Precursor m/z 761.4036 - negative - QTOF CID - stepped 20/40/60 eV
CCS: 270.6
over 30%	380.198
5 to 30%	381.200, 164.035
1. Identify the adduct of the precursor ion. [2M-H]-
2. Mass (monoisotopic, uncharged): 381.2052
3. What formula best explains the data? C22H27N3O3
4. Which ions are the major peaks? 380.198 C22H26N3O3-, 164.035 C8H6NO3-
5. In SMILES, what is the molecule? Cc1cc(O)cc(=O)n1CC(=O)N1CCC2(CCN(Cc3ccccc3)C2)C1
